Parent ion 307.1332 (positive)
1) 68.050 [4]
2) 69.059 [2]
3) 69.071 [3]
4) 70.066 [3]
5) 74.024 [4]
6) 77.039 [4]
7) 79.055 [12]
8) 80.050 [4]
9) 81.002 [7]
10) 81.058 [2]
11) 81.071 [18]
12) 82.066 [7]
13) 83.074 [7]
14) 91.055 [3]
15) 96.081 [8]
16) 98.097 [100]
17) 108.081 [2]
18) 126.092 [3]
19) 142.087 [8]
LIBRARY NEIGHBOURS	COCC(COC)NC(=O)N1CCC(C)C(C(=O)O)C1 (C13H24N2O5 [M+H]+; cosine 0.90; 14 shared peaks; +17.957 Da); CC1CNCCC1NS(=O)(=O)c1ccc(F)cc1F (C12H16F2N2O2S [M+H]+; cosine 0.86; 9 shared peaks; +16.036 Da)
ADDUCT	[M+H]+
FORMULA	C12H22N2O5S
RDBE	3
SMILES	CC1CCN(C(=O)NCC(C)S(C)(=O)=O)CC1C(=O)O
INSTRUMENT	Bruker timsTOF Pro 2
COLLISION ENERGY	60 eV
